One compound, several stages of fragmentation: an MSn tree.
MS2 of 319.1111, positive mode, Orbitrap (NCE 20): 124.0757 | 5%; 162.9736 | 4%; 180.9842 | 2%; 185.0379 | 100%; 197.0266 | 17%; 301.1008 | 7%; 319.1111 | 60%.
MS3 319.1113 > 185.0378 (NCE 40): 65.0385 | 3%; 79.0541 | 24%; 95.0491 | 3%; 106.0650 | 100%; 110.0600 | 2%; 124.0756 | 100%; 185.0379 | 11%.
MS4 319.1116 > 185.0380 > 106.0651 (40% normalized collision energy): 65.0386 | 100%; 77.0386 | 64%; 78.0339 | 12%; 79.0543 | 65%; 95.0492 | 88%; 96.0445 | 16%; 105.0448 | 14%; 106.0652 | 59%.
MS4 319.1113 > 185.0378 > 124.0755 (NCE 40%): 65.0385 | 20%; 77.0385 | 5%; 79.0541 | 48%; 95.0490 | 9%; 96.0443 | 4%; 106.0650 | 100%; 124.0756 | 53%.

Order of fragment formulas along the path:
C16H19N2O3S+ -(C9H10O)-> C7H9N2O2S+ -(HNO2S)-> C7H8N+
{"adduct": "[M+H]+", "formula": "C16H18N2O3S", "smiles": "Cc1cccnc1CNS(=O)(=O)c1ccc2c(c1)CC(C)O2"}
